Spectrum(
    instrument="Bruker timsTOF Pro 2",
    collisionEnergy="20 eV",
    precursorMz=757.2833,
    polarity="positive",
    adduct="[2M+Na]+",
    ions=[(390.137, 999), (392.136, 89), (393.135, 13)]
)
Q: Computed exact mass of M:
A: 367.1467
Q: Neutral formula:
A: C19H21N5OS
